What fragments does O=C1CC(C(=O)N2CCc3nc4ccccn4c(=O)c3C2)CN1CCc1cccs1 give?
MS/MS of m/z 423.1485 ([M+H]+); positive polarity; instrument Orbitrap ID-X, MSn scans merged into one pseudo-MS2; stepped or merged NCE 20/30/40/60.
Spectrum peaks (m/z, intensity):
[96.044 <35> <C5H6NO+>, 111.026 <100> <C6H7S+>, 140.053 <22> <C7H10NS+>, 157.076 <46> <C10H9N2+>, 173.071 <19> <C10H9N2O+>, 185.071 <93> <C11H9N2O+>, 230.092 <20> <C12H12N3O2+>, 284.103 <51> <C15H14N3O3+>, 296.103 <18> <C16H14N3O3+>, 313.129 <57> <C16H17N4O3+>, 325.129 <27> <C17H17N4O3+>, 423.148 <82> <C22H23N4O3S+>]
